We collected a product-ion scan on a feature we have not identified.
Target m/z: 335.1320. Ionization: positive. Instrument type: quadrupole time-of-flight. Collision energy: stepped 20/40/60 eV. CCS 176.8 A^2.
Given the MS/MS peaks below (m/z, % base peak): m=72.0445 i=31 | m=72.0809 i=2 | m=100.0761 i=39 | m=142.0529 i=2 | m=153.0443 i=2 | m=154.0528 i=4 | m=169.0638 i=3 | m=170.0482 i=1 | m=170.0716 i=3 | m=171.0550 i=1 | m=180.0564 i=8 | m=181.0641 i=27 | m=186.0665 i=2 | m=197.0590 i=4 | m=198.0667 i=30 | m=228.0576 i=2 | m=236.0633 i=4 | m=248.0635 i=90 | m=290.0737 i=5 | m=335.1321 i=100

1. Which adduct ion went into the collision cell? [M+H]+
2. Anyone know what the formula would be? C16H16F2N4O2
3. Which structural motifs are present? amide, aniline nitrogen, nitrile, benzene ring, pyridine
4. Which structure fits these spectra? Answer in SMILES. CN(C)C(=O)CCNc1c(C#N)cnc2ccc(OC(F)F)cc12
5. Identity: 3-{[3-cyano-6-(difluoromethoxy)quinolin-4-yl]amino}-N,N-dimethylpropanamide
